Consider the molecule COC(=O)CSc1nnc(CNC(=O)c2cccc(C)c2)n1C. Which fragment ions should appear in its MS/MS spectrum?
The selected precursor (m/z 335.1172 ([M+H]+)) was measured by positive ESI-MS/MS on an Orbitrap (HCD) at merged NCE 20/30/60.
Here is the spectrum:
{119.049, 100}(C8H7O+) {335.117, 72}(C15H19N4O3S+) {109.065, 22} {200.049, 21}(C7H10N3O2S+) {91.054, 20}(C7H7+) {140.028, 2}(C5H6N3S+) {303.091, 2}(C14H15N4O2S+)
